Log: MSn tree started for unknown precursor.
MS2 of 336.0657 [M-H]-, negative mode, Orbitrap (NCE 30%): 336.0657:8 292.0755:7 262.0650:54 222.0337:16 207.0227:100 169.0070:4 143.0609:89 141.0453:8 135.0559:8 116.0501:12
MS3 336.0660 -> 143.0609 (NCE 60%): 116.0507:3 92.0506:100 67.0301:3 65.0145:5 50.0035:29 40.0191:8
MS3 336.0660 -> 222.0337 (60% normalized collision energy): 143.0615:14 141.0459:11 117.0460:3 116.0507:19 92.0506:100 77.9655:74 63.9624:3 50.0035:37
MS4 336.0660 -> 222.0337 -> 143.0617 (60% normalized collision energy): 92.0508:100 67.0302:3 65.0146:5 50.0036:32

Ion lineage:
C14H14N3O5S- -(C5H7NO5S)-> C9H7N2-
C14H14N3O5S- -(C5H6O3)-> C9H8N3O2S- -(HNO2S)-> C9H7N2-
Empirical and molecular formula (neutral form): C14H15N3O5S
SMILES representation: c1cccc(-n2cc(S(=O)(=O)NC3(C(=O)O)CCOC3)cn2)c1
